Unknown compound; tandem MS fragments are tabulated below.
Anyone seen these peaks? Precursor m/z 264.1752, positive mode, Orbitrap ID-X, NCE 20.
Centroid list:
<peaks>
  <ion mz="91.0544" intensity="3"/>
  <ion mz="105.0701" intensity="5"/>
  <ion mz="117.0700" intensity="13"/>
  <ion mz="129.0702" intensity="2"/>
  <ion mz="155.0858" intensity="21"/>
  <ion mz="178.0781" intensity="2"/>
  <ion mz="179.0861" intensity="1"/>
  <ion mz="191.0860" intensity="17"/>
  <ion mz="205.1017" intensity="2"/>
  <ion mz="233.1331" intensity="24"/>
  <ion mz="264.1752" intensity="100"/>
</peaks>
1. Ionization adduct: [M+H]+
2. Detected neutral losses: CH5N (methylamine) to 233.1331
3. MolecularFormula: C19H21N
4. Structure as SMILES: CNCCCC1c2ccccc2C=Cc2ccccc21
5. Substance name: protriptyline
